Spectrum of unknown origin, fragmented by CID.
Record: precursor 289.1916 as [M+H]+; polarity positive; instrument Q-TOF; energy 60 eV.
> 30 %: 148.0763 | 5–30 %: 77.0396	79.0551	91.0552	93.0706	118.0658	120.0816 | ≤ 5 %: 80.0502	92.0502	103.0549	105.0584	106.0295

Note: [M+H]+ assumed; M = 289.1916 - 1.0073 = 288.1843 Da.
Searched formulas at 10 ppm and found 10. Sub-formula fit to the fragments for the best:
C10H24N8S -0.5 ppm, 34%
C17H24N2O2 +1.9 ppm, 92%
C10H21FN8O +7.2 ppm, 34%
Formula C17H24N2O2 matches the most product ion signal (+1.9 ppm, 7 rings plus double bonds).
Interpreting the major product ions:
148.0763 C9H10NO+, loss of C8H15NO
120.0816 C8H10N+, loss of C9H15NO2
118.0658 C8H8N+, loss of C9H17NO2
93.0706 C7H9+, loss of C10H16N2O2
91.0552 C7H7+, loss of C10H18N2O2
79.0551 C6H7+, loss of C11H18N2O2
77.0396 C6H5+, loss of C11H20N2O2
Interpreted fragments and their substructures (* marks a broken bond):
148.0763 *C(=O)c1cc2c([nH]1)CCCC2
120.0816 *c1cc2c([nH]1)CCCC2
118.0658 *c1cc2c([nH]1)CCCC2
These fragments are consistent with rac-N-{[(3aR,6aR)-hexahydro-2H-cyclopenta[b]furan-3a-yl]methyl}-4,5,6,7-tetrahydro-1H-indole-2-carboxamide, C17H24N2O2 (O=C(NCC12CCCC1OCC2)c1cc2c([nH]1)CCCC2).
